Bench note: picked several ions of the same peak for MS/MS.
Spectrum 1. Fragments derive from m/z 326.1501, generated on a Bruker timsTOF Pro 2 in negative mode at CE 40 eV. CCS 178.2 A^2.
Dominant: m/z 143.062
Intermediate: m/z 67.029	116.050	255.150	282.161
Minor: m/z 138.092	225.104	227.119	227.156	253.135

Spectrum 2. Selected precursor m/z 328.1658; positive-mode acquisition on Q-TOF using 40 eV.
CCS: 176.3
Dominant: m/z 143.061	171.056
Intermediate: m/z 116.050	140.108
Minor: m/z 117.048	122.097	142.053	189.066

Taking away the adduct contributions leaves 327.1574 from 326.1501 as [M-H]-; 327.1585 from 328.1658 as [M+H]+.
formula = C18H21N3O3
fragments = from the [M+H]+ precursor, 171.056 C10H7N2O+; 143.061 C9H7N2+; 142.053 C9H6N2+; 140.108 C8H14NO+; 116.050 C8H6N+
smiles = C1(CCC(=O)O)CCCCN1C(=O)c1cccc(-n2cccn2)c1
